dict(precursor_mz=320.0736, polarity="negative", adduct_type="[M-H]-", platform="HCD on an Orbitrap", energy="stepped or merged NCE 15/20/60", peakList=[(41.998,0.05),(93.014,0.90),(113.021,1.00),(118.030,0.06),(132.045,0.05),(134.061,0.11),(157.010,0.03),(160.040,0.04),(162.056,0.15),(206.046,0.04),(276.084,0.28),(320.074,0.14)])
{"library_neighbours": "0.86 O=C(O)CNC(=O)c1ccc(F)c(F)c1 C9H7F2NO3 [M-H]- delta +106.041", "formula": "C16H13F2NO4", "precursor_ion": "C16H12F2NO4-", "neutral_losses": "CO2 (carbon dioxide) to 276.084", "diagnostic_ions": "41.998 = cyanate", "groups": "carboxylic acid; amide; methoxy; benzene ring; aryl fluoride", "smiles": "COc1cc(CNC(=O)c2cc(F)ccc2F)ccc1C(=O)O"}
